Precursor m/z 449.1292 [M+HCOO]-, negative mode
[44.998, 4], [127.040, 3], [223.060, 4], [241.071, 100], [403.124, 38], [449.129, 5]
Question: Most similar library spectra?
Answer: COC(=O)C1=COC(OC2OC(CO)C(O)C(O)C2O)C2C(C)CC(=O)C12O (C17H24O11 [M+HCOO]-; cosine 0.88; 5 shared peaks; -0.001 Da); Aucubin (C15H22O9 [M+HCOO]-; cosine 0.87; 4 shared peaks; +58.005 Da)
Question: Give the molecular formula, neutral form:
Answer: C17H24O11
Question: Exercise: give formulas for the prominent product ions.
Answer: 403.124 C17H23O11-, 241.071 C11H13O6-, 223.060 C11H11O5-, 127.040 C6H7O3-, 44.998 CHO2-
Question: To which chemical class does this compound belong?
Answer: Prenol lipids / Terpene glycosides
Question: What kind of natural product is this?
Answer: Terpenoids > Monoterpenoids > Iridoids monoterpenoids
Question: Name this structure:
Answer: Gardenoside
Question: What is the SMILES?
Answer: COC(=O)C1=COC(OC2OC(CO)C(O)C(O)C2O)C2C1C=CC2(O)CO
Question: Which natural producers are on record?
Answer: Gardenia jasminoides, Galium mollugo, Catunaregam nilotica and 4 more
Question: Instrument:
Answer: Orbitrap ID-X
Question: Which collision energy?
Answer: NCE 15%
